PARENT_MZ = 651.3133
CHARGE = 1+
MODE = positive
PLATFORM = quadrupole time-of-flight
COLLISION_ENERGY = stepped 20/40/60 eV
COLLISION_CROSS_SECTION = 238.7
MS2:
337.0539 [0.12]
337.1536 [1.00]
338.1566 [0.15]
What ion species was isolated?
[2M+Na]+
MolecularFormula:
C18H22N2O3
Canonical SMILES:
Cc1c(C(C)NC(=O)NC2C=CC(CO)C2)oc2ccccc12
Title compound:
3-[(1S,4R)-4-(hydroxymethyl)cyclopent-2-en-1-yl]-1-[(1R)-1-(3-methyl-1-benzofuran-2-yl)ethyl]urea
